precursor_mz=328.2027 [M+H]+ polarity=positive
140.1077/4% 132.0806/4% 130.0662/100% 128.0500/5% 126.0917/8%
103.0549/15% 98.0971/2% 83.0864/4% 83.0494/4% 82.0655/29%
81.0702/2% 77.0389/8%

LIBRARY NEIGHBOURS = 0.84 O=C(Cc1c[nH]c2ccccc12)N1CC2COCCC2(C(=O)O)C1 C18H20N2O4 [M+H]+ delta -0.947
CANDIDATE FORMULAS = C16H26FN3O3 (-1.2 ppm), C19H25N3O2 (+2.3 ppm), C18H30ClNO2 (-3.3 ppm), C15H31ClFNO3 (-6.8 ppm), C13H30ClN3O4 (+9.0 ppm); 27 CHNOPSFCl formulas within 10 ppm
FORMULA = C19H25N3O2
FRAGMENTS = 140.1077 C8H14NO+; 130.0662 C9H8N+; 128.0500 C9H6N+; 126.0917 C7H12NO+; 83.0864 C6H11+; 83.0494 C5H7O+; 82.0655 C5H8N+; 77.0389 C6H5+
SMILES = CNC(=O)CC1CCN(C(=O)CCn2ccc3ccccc32)CC1
INSTRUMENT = Bruker timsTOF Pro 2
COLLISION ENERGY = 60 eV
CCS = 173.2
